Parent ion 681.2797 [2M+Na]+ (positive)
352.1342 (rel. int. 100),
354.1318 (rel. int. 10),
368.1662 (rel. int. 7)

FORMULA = C19H23NO2S
INSTRUMENT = Bruker timsTOF Pro 2
COLLISION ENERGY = 20 eV
CCS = 257.9
